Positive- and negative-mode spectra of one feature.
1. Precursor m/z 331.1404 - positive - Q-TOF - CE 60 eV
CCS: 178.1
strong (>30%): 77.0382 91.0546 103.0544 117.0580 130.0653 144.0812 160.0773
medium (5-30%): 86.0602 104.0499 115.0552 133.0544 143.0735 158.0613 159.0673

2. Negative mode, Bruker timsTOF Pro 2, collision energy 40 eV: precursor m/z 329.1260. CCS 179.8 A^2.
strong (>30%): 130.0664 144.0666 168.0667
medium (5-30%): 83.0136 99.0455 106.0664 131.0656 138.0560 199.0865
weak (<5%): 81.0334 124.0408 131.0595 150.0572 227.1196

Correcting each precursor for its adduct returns 330.1331 from 331.1404 as [M+H]+, 330.1333 from 329.1260 as [M-H]-.
{"formula": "C16H18N4O4", "fragments": "from the [M-H]- precursor, 144.0666 C6H10NO3-, 138.0560 C7H8NO2-, 124.0408 C6H6NO2-, 99.0455 C5H7O2-, 83.0136 C4H3O2-", "smiles": "Cc1cccc(-n2cc(C(=O)N3CCOCC3CC(=O)O)nn2)c1"}
